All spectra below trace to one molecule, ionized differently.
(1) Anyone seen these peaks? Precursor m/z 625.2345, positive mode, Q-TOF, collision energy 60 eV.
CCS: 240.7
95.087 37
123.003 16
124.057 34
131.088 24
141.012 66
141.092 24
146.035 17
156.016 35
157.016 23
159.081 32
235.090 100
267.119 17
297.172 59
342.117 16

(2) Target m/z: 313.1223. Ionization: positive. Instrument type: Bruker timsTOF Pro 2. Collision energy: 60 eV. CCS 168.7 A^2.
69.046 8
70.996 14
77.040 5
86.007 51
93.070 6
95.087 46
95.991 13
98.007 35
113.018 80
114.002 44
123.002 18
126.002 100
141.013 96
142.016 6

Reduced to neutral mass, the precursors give 312.1136 from 625.2345 as [2M+H]+; 312.1150 from 313.1223 as [M+H]+.
1. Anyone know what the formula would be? C14H20N2O4S
2. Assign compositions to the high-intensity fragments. from the [2M+H]+ precursor, 235.090 C12H15N2OS+, 141.092 C8H13O2+, 141.012 C5H5N2OS+, 95.087 C7H11+
3. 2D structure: COCc1ncsc1C(=O)NC1(C(=O)O)CCCCCC1
4. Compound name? 1-[4-(methoxymethyl)-1,3-thiazole-5-amido]cycloheptane-1-carboxylic acid
